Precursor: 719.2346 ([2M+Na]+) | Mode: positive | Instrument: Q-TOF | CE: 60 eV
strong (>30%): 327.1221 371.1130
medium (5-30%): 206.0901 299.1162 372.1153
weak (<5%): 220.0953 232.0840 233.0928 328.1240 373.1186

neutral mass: 348.1222
formula: C19H16N4O3
fragments: 327.1221 C18H16N4NaO+
smiles: O=c1oc(-c2ccco2)nn1Cc1nn(-c2ccccc2)c2c1CCC2
